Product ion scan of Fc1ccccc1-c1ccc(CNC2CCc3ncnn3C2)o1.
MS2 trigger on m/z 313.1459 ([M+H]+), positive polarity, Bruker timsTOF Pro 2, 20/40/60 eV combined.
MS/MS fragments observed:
ProductMz  Height     assignment
313.146    0.35       C17H18FN4O+
175.056    1.00       C11H8FO+
146.053    0.19       C10H7F+
145.045    0.03       C10H6F+
127.055    0.17       C10H7+
123.025    0.09
96.056     0.02       C4H6N3+
